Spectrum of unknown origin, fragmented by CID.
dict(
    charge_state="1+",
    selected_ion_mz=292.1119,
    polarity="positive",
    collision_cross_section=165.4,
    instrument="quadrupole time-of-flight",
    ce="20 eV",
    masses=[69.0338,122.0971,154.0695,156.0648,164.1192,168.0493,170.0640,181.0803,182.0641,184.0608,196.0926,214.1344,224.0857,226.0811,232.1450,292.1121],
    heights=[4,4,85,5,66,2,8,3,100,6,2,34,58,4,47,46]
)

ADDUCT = [M+H]+
FORMULA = C14H17N3O2S
SMILES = O=c1sc2c(n1Cc1noc(C3CC3)n1)CCCCC2
